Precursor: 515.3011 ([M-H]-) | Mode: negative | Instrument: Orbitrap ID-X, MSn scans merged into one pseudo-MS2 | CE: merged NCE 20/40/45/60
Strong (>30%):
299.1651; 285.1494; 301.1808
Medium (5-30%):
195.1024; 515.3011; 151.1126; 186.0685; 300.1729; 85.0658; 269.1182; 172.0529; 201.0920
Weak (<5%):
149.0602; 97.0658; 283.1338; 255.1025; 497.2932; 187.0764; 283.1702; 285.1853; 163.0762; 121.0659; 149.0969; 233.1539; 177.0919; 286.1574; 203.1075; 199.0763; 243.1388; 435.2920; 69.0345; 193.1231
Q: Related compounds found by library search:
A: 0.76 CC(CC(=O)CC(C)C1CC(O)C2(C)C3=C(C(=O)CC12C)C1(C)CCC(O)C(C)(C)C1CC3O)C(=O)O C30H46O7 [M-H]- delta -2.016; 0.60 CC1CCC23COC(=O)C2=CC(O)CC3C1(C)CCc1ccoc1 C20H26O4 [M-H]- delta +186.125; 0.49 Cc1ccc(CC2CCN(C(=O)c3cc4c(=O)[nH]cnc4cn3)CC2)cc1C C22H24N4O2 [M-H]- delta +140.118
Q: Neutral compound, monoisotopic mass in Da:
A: 516.3087
Q: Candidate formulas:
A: C30H44O7 (-0.6 ppm), C26H49ClN4S2 (-0.7 ppm), C22H46ClFN4O6 (-1.2 ppm), C25H44F4O6 (+1.9 ppm), C23H50ClN2O6P (-2.2 ppm); 80 CHNOPSFCl formulas within 5 ppm
Q: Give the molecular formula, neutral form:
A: C30H44O7
Q: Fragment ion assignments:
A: 301.1808 C19H25O3-; 299.1651 C19H23O3-; 285.1494 C18H21O3-
Q: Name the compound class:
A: Prenol lipids / Triterpenoids
Q: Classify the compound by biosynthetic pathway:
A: Terpenoids > Triterpenoids
Q: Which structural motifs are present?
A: carboxylic acid; ketone; alcohol; steroid-type tetracycle
Q: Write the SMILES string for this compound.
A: C1(O)CC(C(C)CC(=O)CC(C)C(=O)O)C2(C)CC(=O)C3=C(C(O)CC4C(C)(C)C(=O)CCC34C)C12C
Q: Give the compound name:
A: Ganoderic acid A
